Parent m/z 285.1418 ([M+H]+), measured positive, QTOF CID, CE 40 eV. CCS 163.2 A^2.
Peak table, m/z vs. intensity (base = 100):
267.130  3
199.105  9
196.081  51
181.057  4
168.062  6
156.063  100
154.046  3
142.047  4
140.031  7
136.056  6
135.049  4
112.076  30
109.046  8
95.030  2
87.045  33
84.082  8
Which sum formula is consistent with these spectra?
C14H18F2N2O2
Enter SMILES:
N1(c2cc(F)ccc2F)CCN(CCCC(=O)O)CC1
Compound:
4-[4-(2,5-difluorophenyl)piperazin-1-yl]butanoic acid
